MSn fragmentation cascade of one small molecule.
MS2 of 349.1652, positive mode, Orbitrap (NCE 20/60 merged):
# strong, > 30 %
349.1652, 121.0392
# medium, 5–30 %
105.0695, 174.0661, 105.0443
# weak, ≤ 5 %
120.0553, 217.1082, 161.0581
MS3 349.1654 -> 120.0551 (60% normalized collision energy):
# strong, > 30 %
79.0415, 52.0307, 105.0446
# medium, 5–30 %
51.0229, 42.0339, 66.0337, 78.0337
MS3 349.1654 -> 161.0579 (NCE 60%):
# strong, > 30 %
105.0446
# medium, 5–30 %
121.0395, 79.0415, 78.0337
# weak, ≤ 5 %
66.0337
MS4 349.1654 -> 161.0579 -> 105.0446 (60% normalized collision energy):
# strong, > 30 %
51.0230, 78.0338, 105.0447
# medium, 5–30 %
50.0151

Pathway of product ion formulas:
C20H21N4O2+ -(C14H15NO2)-> C6H6N3+
C20H21N4O2+ -(C12H14NO)-> C8H7N3O+ -(C2H2NO)-> C6H5N2+
adduct: [M+H]+
formula: C20H20N4O2
name: 2-(2-METHYLPHENYL)-1-{3-[3-(PYRIDIN-4-YL)-1,2,4-OXADIAZOL-5-YL]PYRROLIDIN-1-YL}ETHAN-1-ONE
smiles: Cc1ccccc1CC(=O)N1CCC(c2nc(-c3ccncc3)no2)C1
